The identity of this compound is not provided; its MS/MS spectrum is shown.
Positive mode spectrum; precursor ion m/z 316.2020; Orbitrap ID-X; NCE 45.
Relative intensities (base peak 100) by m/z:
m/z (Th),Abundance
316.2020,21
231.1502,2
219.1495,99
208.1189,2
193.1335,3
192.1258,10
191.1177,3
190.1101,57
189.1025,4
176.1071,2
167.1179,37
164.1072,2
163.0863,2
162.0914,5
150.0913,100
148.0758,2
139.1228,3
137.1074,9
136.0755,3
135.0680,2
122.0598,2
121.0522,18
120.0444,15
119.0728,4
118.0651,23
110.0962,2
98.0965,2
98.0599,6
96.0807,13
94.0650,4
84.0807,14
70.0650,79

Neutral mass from [M+H]+: 316.2020 - 1.0073 = 315.1947 Da.
With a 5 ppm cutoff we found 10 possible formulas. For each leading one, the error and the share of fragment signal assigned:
C18H25N3O2 +0.1 ppm, 99%
C9H27FN7O2P -0.2 ppm, 47%
C8H23F2N9O2 +1.4 ppm, 73%
C13H26ClN7 +2.9 ppm, 58%
C15H26FN3O3 -3.5 ppm, 60%
The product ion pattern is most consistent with C18H25N3O2 (mass error +0.1 ppm, RDBE 8).
Working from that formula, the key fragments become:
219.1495 C13H19N2O+, loss of C5H7NO
190.1101 C11H14N2O+, loss of C7H12NO
167.1179 C9H15N2O+, loss of C9H11NO
150.0913 C9H12NO+, loss of C9H14N2O
121.0522 C7H7NO+, loss of C11H19N2O
120.0444 C7H6NO+, loss of C11H20N2O
118.0651 C8H8N+, loss of C10H18N2O2
84.0807 C5H10N+, loss of C13H16N2O2
70.0650 C4H8N+, loss of C14H18N2O2; pyrrolinium (proline/pyrrolidine immonium)
Suggested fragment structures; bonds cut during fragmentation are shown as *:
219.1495 *CC(*)N1CCN(c2ccccc2OC)CC1
190.1101 *N1CCN(c2ccccc2OC)CC1
121.0522 *N(*)c1ccccc1OC
120.0444 *N(*)c1ccccc1OC
Compound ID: 1-cyclopropyl-3-[4-(2-methoxyphenyl)piperazin-1-yl]pyrrolidin-2-one; molecular formula C18H25N3O2; SMILES COc1ccccc1N1CCN(C2CCN(C3CC3)C2=O)CC1
